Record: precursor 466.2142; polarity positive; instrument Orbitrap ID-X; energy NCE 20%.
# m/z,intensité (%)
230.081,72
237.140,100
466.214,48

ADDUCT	[M+H]+
FORMULA	C26H28FN3O4
FRAGMENTS	237.140 C13H18FN2O+, 230.081 C13H12NO3+
RDBE	14
SMILES	O=C(CCCN1C(=O)c2ccc(C)cc2C1=O)N1CCC(C(=O)NCc2ccc(F)cc2)CC1
